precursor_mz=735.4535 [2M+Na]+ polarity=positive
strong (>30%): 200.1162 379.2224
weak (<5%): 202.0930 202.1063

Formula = C19H28N6O
Fragments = 379.2224 C19H28N6NaO+, 200.1162 C10H15N3Na+
Smiles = Cc1ccnc(N2CCN(C(=O)Nc3ccn(CC(C)(C)C)n3)CC2)c1
Name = N-[1-(2,2-dimethylpropyl)-1H-pyrazol-3-yl]-4-(4-methylpyridin-2-yl)piperazine-1-carboxamide
Instrument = Bruker timsTOF Pro 2
Collision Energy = stepped 20/40/60 eV
Ccs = 287.2
